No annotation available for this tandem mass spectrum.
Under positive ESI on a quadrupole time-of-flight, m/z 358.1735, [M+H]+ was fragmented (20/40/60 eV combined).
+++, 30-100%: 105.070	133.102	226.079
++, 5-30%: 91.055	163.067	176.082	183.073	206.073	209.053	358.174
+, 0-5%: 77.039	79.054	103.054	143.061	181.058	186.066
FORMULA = C20H21F2N3O
SMILES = CCc1ccc(C(C)NC(=O)c2ccc3c(c2)nc(C(F)F)n3C)cc1
